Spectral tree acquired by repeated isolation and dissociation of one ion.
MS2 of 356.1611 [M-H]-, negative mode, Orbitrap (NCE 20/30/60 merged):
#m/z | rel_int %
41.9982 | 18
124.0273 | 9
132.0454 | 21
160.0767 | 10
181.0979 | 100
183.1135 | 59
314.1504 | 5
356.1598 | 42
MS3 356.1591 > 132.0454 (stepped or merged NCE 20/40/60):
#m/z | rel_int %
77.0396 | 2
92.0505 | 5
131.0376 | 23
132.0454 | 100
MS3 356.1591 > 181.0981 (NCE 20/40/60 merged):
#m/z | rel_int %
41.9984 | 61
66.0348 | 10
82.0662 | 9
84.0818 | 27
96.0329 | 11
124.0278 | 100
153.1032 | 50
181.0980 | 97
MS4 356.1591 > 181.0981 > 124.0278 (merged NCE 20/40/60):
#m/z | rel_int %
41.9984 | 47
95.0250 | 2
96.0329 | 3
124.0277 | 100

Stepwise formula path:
C19H22N3O4- -(C11H16N2O3)-> C8H6NO-
C19H22N3O4- -(C10H9NO2)-> C9H13N2O2- -(C4H9)-> C5H4N2O2-
Question: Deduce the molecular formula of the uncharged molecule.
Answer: C19H23N3O4
Question: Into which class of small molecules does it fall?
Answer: Indoles and derivatives / Pyrroloindoles
Question: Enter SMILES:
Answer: CC(=O)N1c2ccccc2C2(O)CC3C(=O)NC(CC(C)C)C(=O)N3C12
Question: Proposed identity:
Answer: Protubonine A
